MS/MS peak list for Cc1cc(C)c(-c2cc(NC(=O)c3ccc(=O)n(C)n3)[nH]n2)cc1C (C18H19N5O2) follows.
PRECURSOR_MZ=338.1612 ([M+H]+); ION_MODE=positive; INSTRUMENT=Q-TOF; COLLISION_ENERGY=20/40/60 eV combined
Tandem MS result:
94.005;4
95.013;8
137.035;50 [C6H5N2O2+]
278.129;7
292.151;3
320.151;29 [C18H18N5O+]
338.162;100 [C18H20N5O2+]
Collision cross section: 190.9
